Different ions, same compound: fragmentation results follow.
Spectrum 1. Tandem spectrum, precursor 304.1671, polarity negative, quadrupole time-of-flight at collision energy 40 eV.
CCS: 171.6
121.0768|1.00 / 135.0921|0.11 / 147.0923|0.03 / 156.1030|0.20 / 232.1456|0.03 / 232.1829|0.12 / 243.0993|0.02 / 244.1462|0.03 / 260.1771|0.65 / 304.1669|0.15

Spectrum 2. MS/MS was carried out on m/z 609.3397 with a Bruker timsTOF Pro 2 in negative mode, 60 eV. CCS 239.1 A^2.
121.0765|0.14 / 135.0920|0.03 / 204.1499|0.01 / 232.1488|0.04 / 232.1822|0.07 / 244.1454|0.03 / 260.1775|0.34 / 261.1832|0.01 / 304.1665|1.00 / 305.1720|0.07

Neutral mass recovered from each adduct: 305.1744 from 304.1671 as [M-H]-, 305.1735 from 609.3397 as [2M-H]-.
Q: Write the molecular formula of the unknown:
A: C16H23N3O3
Q: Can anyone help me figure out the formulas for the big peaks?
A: from the [2M-H]- precursor, 304.1665 C16H22N3O3-; 260.1775 C15H22N3O-; 244.1454 C14H18N3O-; 232.1822 C14H22N3-; 121.0765 C7H9N2-
Q: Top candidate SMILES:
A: Cc1nc(C)c(C(=O)N2CCCC(CCC(=O)O)C2)nc1C
